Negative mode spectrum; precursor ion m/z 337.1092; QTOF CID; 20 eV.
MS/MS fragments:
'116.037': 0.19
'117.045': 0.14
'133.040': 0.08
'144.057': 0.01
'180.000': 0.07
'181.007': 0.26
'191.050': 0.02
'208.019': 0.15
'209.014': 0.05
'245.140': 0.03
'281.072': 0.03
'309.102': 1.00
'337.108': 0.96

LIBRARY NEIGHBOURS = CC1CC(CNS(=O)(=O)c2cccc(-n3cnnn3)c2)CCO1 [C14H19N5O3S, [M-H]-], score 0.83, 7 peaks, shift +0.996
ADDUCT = [M-H]-
FORMULA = C13H18N6O3S
FRAGMENTS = 209.014 C7H5N4O2S-
SMILES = c1(-n2cnnn2)cccc(S(=O)(=O)NCC(=O)N(CC)CC)c1
